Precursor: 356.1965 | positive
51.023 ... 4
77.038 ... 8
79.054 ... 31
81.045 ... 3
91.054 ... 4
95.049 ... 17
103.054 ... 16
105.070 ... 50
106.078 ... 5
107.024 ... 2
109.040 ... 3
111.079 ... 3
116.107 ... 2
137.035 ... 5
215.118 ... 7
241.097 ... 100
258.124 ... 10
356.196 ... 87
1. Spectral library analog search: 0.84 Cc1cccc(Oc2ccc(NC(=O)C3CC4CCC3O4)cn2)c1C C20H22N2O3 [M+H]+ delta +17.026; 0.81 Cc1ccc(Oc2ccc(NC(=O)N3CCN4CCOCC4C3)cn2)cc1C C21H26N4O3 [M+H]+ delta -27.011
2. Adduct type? [M+H]+
3. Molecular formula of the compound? C20H25N3O3
4. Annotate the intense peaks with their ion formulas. 241.097 C14H13N2O2+, 105.070 C8H9+, 103.054 C8H7+, 95.049 C6H7O+, 79.054 C6H7+
5. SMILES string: Cc1cccc(Oc2ccc(NC(=O)NC3(C)CCOCC3)cn2)c1C
6. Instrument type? Orbitrap ID-X, MSn scans merged into one pseudo-MS2
7. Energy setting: merged NCE 15/20/30/40/60
